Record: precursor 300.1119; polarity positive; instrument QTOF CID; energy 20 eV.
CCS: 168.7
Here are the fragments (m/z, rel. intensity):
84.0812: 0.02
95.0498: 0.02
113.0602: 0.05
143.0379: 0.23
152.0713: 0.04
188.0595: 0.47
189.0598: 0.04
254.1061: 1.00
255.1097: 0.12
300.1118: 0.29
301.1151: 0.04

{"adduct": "[M+H]+", "precursor_ion": "C13H19ClN3O3+", "formula": "C13H18ClN3O3", "groups": "carboxylic acid; amide; pyrazole; aryl chloride", "smiles": "Cc1nn(CC(=O)NC(C)(C(=O)O)C2CC2)c(C)c1Cl"}
